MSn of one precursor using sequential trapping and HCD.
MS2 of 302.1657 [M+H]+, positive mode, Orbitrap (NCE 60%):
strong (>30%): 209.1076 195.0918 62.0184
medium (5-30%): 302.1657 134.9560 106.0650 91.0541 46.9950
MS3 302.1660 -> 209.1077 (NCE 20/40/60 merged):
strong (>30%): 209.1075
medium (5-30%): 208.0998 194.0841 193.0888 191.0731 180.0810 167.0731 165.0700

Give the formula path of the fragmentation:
C20H20N3+ -(C6H7N)-> C14H13N2+
1. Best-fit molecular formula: C20H19N3
2. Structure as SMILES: CC1=CC(=C(c2ccc(N)cc2)c2ccc(N)cc2)C=CC1=N
3. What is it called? 4-[(4-Aminophenyl)(4-iminocyclohexa-2,5-dien-1-ylidene)methyl]-2-methylaniline
